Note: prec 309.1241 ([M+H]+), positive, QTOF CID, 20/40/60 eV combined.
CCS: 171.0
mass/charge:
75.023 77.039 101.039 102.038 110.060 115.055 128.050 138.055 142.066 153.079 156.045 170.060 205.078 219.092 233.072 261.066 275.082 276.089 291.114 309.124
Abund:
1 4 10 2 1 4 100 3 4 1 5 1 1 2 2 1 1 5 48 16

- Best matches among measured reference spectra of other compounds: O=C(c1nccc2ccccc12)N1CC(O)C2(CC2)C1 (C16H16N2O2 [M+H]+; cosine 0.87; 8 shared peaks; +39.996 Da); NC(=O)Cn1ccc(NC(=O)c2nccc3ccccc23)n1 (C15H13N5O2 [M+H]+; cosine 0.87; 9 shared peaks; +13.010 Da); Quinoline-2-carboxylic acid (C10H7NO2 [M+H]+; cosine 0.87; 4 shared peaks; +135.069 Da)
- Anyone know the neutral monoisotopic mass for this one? 308.1161
- MolecularFormula: C18H16N2O3
- Proposed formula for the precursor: C18H17N2O3+
- Assigned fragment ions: 291.114 C18H15N2O2+; 276.089 C17H12N2O2+; 156.045 C10H6NO+; 128.050 C9H6N+; 77.039 C6H5+
- Write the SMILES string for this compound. COc1ccc(NC(=O)c2nccc3ccccc23)c(OC)c1
